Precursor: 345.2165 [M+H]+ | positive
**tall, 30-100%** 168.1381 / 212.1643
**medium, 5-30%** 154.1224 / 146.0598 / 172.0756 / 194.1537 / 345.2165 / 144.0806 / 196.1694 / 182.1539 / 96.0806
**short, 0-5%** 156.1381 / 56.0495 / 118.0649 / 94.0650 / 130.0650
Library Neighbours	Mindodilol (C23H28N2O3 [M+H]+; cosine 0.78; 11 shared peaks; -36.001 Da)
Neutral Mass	344.2100
Candidate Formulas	C15H29ClN6O (+0.3 ppm), C10H26F2N8O3 (-1.1 ppm), C18H30F2N2S (-1.6 ppm), C20H28N2O3 (-2.2 ppm), C11H30FN6O3P (-2.6 ppm); 15 CHNOPSFCl formulas within 5 ppm
Formula	C20H28N2O3
Fragments	212.1643 C12H22NO2+, 196.1694 C12H22NO+, 194.1537 C12H20NO+, 172.0756 C11H10NO+, 168.1381 C10H18NO+, 154.1224 C9H16NO+, 146.0598 C9H8NO+, 144.0806 C10H10N+
Rdbe	8
Smiles	OC(COc1ccc2cc[nH]c2c1)CN1CCC2(CCOCC2)CC1
Instrument	Orbitrap ID-X
Collision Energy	NCE 45%
